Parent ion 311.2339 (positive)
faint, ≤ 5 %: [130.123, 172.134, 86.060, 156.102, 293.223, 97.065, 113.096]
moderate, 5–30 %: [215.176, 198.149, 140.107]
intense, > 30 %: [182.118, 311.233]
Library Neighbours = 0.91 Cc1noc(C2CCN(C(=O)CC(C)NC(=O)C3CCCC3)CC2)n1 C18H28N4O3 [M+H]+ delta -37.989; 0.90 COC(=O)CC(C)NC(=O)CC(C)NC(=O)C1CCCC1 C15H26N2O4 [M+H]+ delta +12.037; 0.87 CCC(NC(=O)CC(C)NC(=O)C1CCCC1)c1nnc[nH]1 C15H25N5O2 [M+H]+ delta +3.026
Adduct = [M+H]+
Neutral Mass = 310.2256
Formula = C17H30N2O3
Fragments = 215.176 C11H23N2O2+, 198.149 C11H20NO2+, 182.118 C10H16NO2+, 140.107 C8H14NO+, 130.123 C7H16NO+
Smiles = CC(CC(=O)NCC1(C)CCOCC1)NC(=O)C1CCCC1
Name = 3-(cyclopentylformamido)-N-[(4-methyloxan-4-yl)methyl]butanamide
Instrument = Bruker timsTOF Pro 2
Collision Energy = 20 eV
Ccs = 183.1
